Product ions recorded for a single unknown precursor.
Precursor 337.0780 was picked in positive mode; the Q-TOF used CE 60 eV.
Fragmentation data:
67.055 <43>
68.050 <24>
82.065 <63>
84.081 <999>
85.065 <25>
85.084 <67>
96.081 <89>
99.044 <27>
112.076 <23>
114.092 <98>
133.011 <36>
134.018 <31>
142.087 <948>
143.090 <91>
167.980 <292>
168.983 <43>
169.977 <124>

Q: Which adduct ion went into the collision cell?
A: [M+H]+
Q: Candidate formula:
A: C16H17ClN2O2S
Q: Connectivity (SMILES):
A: N1(Cc2nc(-c3cccc(Cl)c3)cs2)CCC(C)(C(=O)O)C1
Q: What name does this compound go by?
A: 1-{[4-(3-chlorophenyl)-1,3-thiazol-2-yl]methyl}-3-methylpyrrolidine-3-carboxylic acid
